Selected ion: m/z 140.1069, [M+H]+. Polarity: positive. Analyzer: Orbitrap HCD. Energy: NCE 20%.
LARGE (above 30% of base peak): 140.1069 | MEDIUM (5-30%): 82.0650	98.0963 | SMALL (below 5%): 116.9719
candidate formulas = C8H13NO (-0.7 ppm)
formula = C8H13NO
fragments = 98.0963 C6H12N+, 82.0650 C5H8N+
np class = Alkaloids > Lysine alkaloids > Piperidine alkaloids
name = (1R,5S)-8-methyl-8-azabicyclo[3.2.1]octan-3-one
smiles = CN1C2CCC1CC(=O)C2
